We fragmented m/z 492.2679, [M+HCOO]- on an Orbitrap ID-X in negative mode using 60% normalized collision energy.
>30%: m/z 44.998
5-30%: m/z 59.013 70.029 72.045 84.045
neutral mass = 447.2693
formula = C19H37N5O7
fragments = 84.045 C4H6NO-; 72.045 C3H6NO-; 70.029 C3H4NO-; 59.013 C2H3O2-; 44.998 CHO2-
diagnostic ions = 59.013 = acetate or sugar cross-ring ion
smiles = CNC1C(O)C(OC2C(N)CC(N)C(OC3OC(CN)=CCC3N)C2O)OCC1(C)O
name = sisomicin
reported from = Micromonospora inyonensis
